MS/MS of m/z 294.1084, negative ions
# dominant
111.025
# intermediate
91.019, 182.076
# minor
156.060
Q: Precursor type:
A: [M-H]-
Q: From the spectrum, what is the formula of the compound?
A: C14H18FN3OS
Q: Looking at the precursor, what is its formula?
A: C14H17FN3OS-
Q: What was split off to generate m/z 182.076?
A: C6H5FO
Q: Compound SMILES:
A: CC(C)(C)c1nnc(SCCOc2ccccc2F)[nH]1
Q: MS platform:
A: Bruker timsTOF Pro 2
Q: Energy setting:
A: stepped 20/40/60 eV
Q: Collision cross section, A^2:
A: 171.1
